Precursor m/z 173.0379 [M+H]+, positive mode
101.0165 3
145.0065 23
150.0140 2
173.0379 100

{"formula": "C6H8N2O2S", "fragments": "145.0065 C4H5N2O2S+, 101.0165 C3H5N2S+", "groups": "carboxylic acid; thiazole", "smiles": "CCNc1ncc(C(=O)O)s1", "instrument": "Orbitrap ID-X", "collision_energy": "NCE 20"}
